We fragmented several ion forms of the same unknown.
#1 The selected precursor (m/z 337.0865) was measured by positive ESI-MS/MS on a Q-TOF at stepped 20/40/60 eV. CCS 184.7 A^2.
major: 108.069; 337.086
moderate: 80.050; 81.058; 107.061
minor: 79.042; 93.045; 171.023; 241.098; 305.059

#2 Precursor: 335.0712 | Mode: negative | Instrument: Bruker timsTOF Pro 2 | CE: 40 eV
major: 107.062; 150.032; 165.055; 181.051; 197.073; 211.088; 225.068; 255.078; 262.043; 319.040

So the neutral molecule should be 336.0792 from 337.0865 as [M+H]+; 336.0785 from 335.0712 as [M-H]-.
Which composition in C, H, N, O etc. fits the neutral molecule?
C15H16N2O5S
What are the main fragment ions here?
from the [M+H]+ precursor, 108.069 C6H8N2+; 107.061 C6H7N2+; 80.050 C5H6N+
Best-matching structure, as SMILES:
O(C)c1cc(S(=O)(=O)Nc2ccncc2C)ccc1C(=O)OC
